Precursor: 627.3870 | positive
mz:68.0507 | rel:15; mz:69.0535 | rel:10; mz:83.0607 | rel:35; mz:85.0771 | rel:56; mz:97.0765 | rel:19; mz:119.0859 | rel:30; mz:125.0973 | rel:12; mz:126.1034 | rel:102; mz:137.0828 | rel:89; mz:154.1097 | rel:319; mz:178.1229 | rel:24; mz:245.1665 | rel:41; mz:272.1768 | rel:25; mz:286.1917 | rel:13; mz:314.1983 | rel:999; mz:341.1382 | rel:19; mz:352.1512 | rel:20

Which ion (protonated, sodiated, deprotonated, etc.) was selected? [2M+H]+
Determine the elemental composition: C17H23N5O
Which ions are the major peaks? 314.1983 C17H24N5O+, 245.1665 C15H21N2O+, 154.1097 C6H12N5+, 137.0828 C6H9N4+, 119.0859 C9H11+, 85.0771 C4H9N2+, 83.0607 C4H7N2+
What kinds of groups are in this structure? amide; secondary amine; benzene ring; pyrrolidine
SMILES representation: Cc1ccc(CCC(=O)NC2CNCC2n2ccnn2)c(C)c1
Instrument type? Bruker timsTOF Pro 2
Which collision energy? 40 eV
CCS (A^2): 238.8
